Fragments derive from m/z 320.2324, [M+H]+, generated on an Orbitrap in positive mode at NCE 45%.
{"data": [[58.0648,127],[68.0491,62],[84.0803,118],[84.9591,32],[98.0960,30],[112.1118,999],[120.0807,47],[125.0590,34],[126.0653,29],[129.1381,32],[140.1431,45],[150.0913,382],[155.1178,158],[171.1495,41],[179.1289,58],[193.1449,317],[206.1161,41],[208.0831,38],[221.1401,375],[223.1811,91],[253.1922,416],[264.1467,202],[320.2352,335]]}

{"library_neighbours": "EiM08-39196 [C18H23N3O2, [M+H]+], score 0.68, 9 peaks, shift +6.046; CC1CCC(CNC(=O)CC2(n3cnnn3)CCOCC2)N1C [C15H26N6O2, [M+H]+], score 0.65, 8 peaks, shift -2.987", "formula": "C18H29N3O2", "fragments": "221.1401 C13H19NO2+; 193.1449 C12H19NO+; 155.1178 C8H15N2O+; 150.0913 C9H12NO+; 112.1118 C7H14N+", "smiles": "CCN1CCCC1CNC(=O)CC1(n2cccc2)CCOCC1"}
